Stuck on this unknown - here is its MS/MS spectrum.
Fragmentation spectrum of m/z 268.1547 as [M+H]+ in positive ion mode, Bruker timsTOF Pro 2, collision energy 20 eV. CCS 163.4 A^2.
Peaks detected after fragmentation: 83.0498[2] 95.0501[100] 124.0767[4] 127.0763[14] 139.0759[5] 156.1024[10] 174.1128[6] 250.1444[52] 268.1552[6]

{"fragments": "250.1444 C14H20NO3+, 174.1128 C8H16NO3+, 156.1024 C8H14NO2+, 139.0759 C8H11O2+, 127.0763 C7H11O2+, 124.0767 C7H10NO+, 95.0501 C6H7O+", "neutral_losses": "H2O (water) to 250.1444", "formula": "C14H21NO4", "groups": "carboxylic acid, amide", "smiles": "C1CC(C(CNC(=O)C=C2CCC2)C(=O)O)CCO1"}
